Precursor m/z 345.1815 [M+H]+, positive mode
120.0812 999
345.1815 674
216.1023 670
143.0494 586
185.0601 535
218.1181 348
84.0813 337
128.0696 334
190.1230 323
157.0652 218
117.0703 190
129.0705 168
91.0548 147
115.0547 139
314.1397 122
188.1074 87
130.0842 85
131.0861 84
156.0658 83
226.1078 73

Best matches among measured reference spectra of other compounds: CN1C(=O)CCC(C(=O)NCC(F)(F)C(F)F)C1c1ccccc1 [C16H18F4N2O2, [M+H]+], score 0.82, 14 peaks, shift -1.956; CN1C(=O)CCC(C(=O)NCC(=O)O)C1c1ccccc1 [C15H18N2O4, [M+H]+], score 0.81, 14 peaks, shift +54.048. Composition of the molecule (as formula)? C19H24N2O4. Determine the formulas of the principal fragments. 216.1023 C13H14NO2+, 143.0494 C10H7O+, 120.0812 C8H10N+. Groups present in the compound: carboxylic acid, amide, lactam, benzene ring, piperidine. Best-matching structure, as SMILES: CN1C(=O)CCC(C(=O)N2CCCC(C(=O)O)C2)C1c1ccccc1. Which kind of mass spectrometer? Bruker timsTOF Pro 2. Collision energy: 20/40/60 eV combined. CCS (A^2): 181.2.
